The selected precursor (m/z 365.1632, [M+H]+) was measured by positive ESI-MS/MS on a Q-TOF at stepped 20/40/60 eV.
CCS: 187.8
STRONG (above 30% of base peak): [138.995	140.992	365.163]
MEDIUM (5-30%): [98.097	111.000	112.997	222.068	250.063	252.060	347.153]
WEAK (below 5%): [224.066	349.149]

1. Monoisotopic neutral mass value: 364.1554
2. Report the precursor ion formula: C19H26ClN2O3+
3. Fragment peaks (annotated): 347.153 C19H24ClN2O2+; 250.063 C13H13ClNO2+; 138.995 C7H4ClO+; 111.000 C6H4Cl+; 98.097 C6H12N+
4. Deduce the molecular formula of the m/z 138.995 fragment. C7H4ClO+
5. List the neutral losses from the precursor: H2O (water) to 347.153
6. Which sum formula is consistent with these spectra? C19H25ClN2O3
7. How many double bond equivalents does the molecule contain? 8
8. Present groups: amide, alcohol, benzene ring, piperidine, aryl chloride
9. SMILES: CC1(O)CCCN(C(=O)C2CCCN(C(=O)c3ccc(Cl)cc3)C2)C1
10. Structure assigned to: 1-[1-(4-chlorobenzoyl)piperidine-3-carbonyl]-3-methylpiperidin-3-ol
